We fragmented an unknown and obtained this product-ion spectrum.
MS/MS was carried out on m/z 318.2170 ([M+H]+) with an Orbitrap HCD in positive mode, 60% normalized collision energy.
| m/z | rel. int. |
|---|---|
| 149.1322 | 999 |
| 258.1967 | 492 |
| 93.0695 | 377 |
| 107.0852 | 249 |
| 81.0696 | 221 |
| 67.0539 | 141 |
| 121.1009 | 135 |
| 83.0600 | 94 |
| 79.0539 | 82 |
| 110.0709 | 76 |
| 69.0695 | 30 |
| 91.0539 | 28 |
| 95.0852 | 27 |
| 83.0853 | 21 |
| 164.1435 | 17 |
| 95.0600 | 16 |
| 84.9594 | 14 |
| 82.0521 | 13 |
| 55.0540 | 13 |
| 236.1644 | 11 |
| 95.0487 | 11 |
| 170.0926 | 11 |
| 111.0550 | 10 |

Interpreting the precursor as [M+H]+ gives M = 318.2170 - 1.0073, i.e. 317.2097 Da.
6 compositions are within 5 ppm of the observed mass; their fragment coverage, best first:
C18H27N3O2 -1.9 ppm, 99%
C11H24FN9O +3.0 ppm, 82%
C11H27N9S -4.1 ppm, 82%
C13H28ClN7 +0.8 ppm, 81%
C18H27N3O2 explains m/z 258.1967 as C16H24N3+, a fragment for which C11H27N9S has no subformula.
Given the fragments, C18H27N3O2 is the most plausible formula (-1.9 ppm; RDBE 7).
MS2 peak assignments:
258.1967 C16H24N3+, loss of C2H4O2
149.1322 C11H17+, loss of C7H11N3O2
107.0852 C8H11+, loss of C10H17N3O2
93.0695 C7H9+, loss of C11H19N3O2
81.0696 C6H9+, loss of C12H19N3O2
Q: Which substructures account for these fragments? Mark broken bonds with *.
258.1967 *C(CC1C=NC=N1)NCC12CC3CC(CC(C3)C1)C2
149.1322 *CC12CC3CC(CC(C3)C1)C2
Result: M2 ion channel blocker | C18H27N3O2 | COC(=O)C(CC1C=NC=N1)NCC12CC3CC(CC(C3)C1)C2
